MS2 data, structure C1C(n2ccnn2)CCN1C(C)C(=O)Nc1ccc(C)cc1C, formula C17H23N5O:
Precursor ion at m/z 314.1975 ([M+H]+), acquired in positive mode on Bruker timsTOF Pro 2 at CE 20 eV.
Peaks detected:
# Ion m/z	RelativeIntensity
96.0817	206
137.1086	22
165.1143	1000
174.1283	35
245.1655	186
314.1978	152
